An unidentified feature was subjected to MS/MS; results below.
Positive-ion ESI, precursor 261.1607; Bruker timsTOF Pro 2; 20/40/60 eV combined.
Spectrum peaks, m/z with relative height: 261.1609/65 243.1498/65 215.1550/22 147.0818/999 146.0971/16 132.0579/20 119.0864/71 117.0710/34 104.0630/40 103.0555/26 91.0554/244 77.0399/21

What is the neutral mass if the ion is [M+H]+? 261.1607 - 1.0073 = 260.1534 Da.
Exam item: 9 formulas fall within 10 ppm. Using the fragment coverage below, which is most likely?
C12H21FN2O3 -0.8 ppm, 7%
C8H20N8S +1.0 ppm, 20%
C15H20N2O2 +3.6 ppm, 100%
C10H21ClN6 +6.9 ppm, 65%
C8H17FN8O +9.6 ppm, 97%
m/z 215.1550: C14H19N2+ (C15H20N2O2); unassigned (C8H17FN8O).
Best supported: C15H20N2O2, mass error +3.6 ppm, RDBE 7.
Observed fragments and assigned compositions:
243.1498 C15H19N2O+, loss of water (H2O)
147.0818 C10H11O+, loss of C5H10N2O
119.0864 C9H11+, loss of C6H10N2O2
117.0710 C9H9+, loss of C6H12N2O2
104.0630 C8H8+, loss of C7H13N2O2
91.0554 C7H7+, loss of C8H14N2O2; benzyl/tropylium
Fragment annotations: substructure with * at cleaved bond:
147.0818 *C(=O)c1ccc(C(C)C)cc1
119.0864 *c1ccc(C(C)C)cc1
117.0710 *c1ccc(C(C)C)cc1
Conclusion: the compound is CC(C)c1ccc(C(=O)NC2CCCNC2=O)cc1, formula C15H20N2O2.
